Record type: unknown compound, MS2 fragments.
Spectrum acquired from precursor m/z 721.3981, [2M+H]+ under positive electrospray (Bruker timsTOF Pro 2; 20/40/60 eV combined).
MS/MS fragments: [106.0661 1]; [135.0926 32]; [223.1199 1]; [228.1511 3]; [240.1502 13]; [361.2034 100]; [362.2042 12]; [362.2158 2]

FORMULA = C22H24N4O
SMILES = O=C(Nc1ccccc1)C(NCc1cc2n(n1)CCCC2)c1ccccc1
